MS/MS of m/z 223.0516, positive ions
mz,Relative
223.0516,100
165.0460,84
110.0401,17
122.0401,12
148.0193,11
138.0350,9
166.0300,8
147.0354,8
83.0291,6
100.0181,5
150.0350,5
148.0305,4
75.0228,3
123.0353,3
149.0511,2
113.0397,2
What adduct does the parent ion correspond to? [M+H]+. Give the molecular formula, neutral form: C10H7FN2O3. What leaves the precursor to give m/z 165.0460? C2H2O2. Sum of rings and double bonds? 8. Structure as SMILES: O=C(O)Cn1cnc2ccc(F)cc2c1=O. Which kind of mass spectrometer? Orbitrap ID-X, MSn scans merged into one pseudo-MS2. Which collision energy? NCE 20/40/45/60 merged.
